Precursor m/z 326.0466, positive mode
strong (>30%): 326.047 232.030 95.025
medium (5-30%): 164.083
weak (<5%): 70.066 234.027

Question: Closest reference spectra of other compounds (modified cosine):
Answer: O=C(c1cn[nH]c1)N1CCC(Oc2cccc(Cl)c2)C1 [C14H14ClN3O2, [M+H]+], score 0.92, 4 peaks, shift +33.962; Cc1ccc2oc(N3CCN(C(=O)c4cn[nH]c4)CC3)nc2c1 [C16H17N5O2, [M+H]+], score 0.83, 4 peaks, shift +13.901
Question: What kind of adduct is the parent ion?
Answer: [M+H]+
Question: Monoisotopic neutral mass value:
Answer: 325.0385
Question: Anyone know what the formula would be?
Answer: C14H13Cl2N3O2
Question: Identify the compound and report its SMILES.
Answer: O=C(c1cn[nH]c1)N1CCC(Oc2ccc(Cl)c(Cl)c2)C1
Question: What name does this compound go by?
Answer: 4-[3-(3,4-dichlorophenoxy)pyrrolidine-1-carbonyl]-1H-pyrazole
Question: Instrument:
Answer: Bruker timsTOF Pro 2
Question: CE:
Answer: 20 eV
Question: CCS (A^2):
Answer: 176.8
